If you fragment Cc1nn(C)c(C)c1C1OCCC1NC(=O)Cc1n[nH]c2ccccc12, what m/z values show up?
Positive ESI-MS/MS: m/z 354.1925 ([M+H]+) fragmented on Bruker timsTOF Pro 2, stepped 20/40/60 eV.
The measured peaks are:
	moz: 123.093 relInt: 16
	moz: 131.061 relInt: 84
	moz: 159.056 relInt: 32
	moz: 178.135 relInt: 40
	moz: 196.145 relInt: 19
	moz: 244.109 relInt: 100
	moz: 336.183 relInt: 11
	moz: 354.194 relInt: 27
Ion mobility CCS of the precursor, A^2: 180.8
